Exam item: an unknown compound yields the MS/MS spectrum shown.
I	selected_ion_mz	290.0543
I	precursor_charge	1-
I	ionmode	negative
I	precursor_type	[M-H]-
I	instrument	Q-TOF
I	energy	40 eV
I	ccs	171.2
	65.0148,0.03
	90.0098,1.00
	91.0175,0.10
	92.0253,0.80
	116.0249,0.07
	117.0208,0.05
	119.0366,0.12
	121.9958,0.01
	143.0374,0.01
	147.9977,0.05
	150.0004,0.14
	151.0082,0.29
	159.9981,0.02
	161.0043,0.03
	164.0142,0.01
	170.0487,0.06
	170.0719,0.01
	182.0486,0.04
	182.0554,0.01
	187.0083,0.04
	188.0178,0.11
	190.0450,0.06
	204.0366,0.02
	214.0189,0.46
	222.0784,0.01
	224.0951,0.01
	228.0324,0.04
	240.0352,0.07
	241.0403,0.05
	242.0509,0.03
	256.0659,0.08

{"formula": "C12H13N5S2", "smiles": "CCCc1nc(CSc2ncc(C#N)c(N)n2)cs1"}
